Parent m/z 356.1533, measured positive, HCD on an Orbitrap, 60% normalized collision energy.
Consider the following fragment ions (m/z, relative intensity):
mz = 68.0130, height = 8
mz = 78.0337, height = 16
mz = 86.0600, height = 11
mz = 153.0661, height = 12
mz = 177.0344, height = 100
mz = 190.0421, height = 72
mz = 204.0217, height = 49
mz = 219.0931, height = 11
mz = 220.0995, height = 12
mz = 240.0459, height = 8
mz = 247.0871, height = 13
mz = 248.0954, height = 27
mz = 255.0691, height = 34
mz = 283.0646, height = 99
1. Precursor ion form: [M+H]+
2. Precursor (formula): C20H23ClN3O+
3. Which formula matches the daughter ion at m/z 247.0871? C16H11N2O+
4. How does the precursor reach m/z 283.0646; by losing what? C4H11N
5. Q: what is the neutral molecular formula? C20H22ClN3O
6. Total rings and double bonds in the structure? 11
7. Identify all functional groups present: phenol, secondary amine, aniline nitrogen, benzene ring, pyridine, aryl chloride
8. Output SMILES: Oc1cc(Nc2ccnc3cc(Cl)ccc23)ccc1CNC(C)(C)C
9. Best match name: N-tert-butyl isoquine
